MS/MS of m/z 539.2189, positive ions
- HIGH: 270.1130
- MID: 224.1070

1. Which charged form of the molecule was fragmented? [2M+H]+
2. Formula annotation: C16H15NO3
3. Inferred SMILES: Cc1cccc(C(=O)Nc2cccc(CC(=O)O)c2)c1
4. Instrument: Bruker timsTOF Pro 2
5. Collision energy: 20 eV
6. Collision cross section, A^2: 219.4
